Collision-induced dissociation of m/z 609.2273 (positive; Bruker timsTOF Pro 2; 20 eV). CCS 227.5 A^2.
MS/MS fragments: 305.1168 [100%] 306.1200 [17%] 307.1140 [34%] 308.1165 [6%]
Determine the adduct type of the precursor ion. [2M+H]+. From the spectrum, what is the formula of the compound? C15H17ClN4O.
